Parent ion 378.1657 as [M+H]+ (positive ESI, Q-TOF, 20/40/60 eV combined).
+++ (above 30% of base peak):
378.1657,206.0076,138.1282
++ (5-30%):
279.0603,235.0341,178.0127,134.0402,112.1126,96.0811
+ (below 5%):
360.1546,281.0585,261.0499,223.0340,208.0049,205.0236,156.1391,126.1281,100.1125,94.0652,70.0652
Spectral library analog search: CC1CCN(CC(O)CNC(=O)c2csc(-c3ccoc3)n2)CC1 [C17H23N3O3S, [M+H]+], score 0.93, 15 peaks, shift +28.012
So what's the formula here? C19H24FN3O2S
What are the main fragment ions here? 279.0603 C13H12FN2O2S+, 206.0076 C10H5FNOS+, 178.0127 C9H5FNS+, 138.1282 C9H16N+, 112.1126 C7H14N+
Enter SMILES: CC1CCN(CC(O)CNC(=O)c2csc(-c3ccc(F)cc3)n2)CC1
